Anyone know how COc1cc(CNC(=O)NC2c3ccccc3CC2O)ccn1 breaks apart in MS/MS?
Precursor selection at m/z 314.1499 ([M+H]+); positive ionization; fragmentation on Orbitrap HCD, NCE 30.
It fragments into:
133.065 18 C9H9O+
165.066 100 C8H9N2O2+
181.085 2 C8H11N3O2+
182.093 8 C8H12N3O2+
314.150 4 C17H20N3O3+
